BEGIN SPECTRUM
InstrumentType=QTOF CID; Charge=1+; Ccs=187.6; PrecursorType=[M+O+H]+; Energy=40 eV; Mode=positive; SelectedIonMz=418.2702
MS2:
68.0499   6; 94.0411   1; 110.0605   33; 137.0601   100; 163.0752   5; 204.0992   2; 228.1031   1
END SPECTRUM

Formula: C23H35N3O3
Groups: methoxy; secondary amine; benzene ring; piperidine
Smiles: COc1cc(CNC2CC(C)(C)NC(C)(C)C2)ccc1OCc1c(C)noc1C
